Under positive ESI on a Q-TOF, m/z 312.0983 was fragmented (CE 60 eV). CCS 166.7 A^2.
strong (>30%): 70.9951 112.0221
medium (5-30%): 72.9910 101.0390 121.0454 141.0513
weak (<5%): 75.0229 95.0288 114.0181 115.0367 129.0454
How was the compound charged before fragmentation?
[M+H]+
Which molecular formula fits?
C14H15F2N3OS
Anyone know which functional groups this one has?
urea, benzene ring, thiazole, aryl fluoride
Q: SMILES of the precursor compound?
Cc1nc(CNC(=O)NCCc2c(F)cccc2F)cs1
Substance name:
1-[2-(2,6-difluorophenyl)ethyl]-3-[(2-methyl-1,3-thiazol-4-yl)methyl]urea
